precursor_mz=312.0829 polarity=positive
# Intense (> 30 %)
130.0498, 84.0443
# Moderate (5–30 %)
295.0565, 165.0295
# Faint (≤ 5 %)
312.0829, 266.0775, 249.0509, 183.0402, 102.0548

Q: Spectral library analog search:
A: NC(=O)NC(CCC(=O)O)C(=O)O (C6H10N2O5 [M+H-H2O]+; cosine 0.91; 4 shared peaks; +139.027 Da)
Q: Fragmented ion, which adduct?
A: [M+H]+
Q: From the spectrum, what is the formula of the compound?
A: C12H13N3O7
Q: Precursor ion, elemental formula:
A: C12H14N3O7+
Q: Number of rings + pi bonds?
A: 8
Q: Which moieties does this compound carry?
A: carboxylic acid; amide; primary amine; nitro; benzene ring
Q: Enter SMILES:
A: NC(CCC(=O)Nc1ccc([N+](=O)[O-])c(C(=O)O)c1)C(=O)O
Q: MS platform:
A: Orbitrap ID-X
Q: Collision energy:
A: NCE 20%
